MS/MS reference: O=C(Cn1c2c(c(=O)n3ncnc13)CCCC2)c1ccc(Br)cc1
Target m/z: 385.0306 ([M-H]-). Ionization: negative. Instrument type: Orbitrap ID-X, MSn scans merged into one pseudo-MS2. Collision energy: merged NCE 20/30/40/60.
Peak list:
strong (>30%): 78.9184 [Br-] 149.0713 202.0851 [C10H10N4O-] 236.9654 330.0230 358.0176 [C16H13BrN3O2-] 385.0283 [C17H14BrN4O2-]
medium (5-30%): 41.9981 [CNO-] 121.0403 148.0636 174.0663 [C9H8N3O-] 193.9595 303.0123 342.0226
weak (<5%): 41.0140 121.0529 201.0772 [C10H9N4O-] 278.0918 [C16H12N3O2-] 331.0070
